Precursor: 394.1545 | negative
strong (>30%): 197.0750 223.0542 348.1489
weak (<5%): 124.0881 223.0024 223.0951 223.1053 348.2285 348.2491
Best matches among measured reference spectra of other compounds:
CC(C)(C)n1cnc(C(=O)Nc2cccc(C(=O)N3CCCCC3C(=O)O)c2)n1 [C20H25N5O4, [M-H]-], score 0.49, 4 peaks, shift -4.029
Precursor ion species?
[M+HCOO]-
Monoisotopic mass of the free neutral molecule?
349.1572
Write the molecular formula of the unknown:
C16H23N5O2S
Key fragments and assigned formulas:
348.1489 C16H22N5O2S-; 223.0542 C10H11N2O2S-; 197.0750 C9H13N2OS-
Output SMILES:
CCCn1nccc1NC(=O)NC(CC)C(=O)NCc1cccs1
MS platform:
Orbitrap ID-X
Collision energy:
NCE 15%
